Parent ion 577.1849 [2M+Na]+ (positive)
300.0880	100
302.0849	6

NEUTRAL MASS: 277.0984
FORMULA: C11H19NO5S
INSTRUMENT: Bruker timsTOF Pro 2
COLLISION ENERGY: 40 eV
CCS: 220.5
